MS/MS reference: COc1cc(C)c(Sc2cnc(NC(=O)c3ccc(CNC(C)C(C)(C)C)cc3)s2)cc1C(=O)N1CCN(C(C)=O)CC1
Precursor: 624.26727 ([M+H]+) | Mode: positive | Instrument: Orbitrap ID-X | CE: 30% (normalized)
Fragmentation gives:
large (above 30% of base peak) at m/z 218.15477 [C14H20NO+].
medium (5-30%) at m/z 113.07113 [C5H9N2O+] / 134.06030 [C8H8NO+] / 239.10750 / 369.07306 / 397.06869 / 412.07974 / 415.07919.
